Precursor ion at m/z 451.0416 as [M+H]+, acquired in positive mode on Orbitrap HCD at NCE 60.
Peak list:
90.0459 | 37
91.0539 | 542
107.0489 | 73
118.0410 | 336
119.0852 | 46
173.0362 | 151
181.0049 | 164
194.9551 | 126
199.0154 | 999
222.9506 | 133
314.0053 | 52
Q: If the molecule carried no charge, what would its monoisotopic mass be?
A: 450.0344
Q: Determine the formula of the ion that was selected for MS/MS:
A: C19H21BrN2O4P+
Q: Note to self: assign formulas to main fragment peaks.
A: 222.9506 C8H4BrN2O+; 194.9551 C7H4BrN2+; 91.0539 C7H7+
Q: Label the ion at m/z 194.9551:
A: C7H4BrN2+
Q: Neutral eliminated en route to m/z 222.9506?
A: C11H17O3P
Q: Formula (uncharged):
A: C19H20BrN2O4P
Q: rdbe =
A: 11
Q: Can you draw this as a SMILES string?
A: CCOP(=O)(Cc1ccc(C(=O)Nc2ccc(Br)cc2C#N)cc1)OCC
Q: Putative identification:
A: Ibrolipim
